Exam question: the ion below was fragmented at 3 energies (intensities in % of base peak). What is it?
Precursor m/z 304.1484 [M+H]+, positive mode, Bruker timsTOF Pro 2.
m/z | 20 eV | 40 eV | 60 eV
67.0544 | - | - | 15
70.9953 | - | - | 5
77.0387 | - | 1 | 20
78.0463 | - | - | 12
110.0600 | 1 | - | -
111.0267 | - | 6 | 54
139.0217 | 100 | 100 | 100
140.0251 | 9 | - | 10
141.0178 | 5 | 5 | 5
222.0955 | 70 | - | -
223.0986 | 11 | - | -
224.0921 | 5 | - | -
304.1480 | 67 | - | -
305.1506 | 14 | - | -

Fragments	139.0217 C7H7OS+; 111.0267 C6H7S+; 67.0544 C5H7+
Formula	C16H21N3OS
Smiles	Cc1cc(C(=O)N2CCCC(n3ccnc3C)C2)c(C)s1
